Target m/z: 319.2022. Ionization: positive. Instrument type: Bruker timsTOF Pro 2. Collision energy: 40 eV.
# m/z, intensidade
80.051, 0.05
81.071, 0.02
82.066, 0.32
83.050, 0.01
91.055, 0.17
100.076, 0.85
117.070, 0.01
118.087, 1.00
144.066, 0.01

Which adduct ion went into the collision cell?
[M+H]+
Candidate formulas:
C18H26N2O3 (+1.8 ppm), C18H26F4 (-6.7 ppm), C15H30N2O3S (-8.8 ppm); 17 CHNOPSFCl formulas within 10 ppm
Elemental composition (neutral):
C18H26N2O3
Write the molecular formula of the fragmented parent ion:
C18H27N2O3+
What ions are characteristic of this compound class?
91.055 = benzyl/tropylium
What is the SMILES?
O=C(NC1CCCC(c2ccccc2)C1)N1CC(O)CC1CO
